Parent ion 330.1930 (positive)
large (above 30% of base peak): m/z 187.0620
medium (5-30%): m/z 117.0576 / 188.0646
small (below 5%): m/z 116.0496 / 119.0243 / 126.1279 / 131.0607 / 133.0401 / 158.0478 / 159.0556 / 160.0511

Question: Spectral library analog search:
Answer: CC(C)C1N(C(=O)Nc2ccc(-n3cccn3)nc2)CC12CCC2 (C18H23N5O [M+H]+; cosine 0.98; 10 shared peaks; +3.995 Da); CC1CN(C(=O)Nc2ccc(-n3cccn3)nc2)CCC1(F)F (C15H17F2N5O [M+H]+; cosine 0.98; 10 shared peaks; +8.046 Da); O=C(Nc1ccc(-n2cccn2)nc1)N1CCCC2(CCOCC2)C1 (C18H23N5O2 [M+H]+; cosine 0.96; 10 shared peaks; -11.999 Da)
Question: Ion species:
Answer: [M+H]+
Question: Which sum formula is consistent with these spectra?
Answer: C17H23N5O2
Question: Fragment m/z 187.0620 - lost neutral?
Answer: C8H17NO
Question: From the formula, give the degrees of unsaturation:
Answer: 9
Question: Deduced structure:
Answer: CC1(C)CN(C(=O)Nc2ccc(-n3cccn3)nc2)CC(C)(C)O1
Question: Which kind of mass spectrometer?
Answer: Bruker timsTOF Pro 2
Question: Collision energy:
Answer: 40 eV
Question: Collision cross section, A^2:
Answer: 186.4
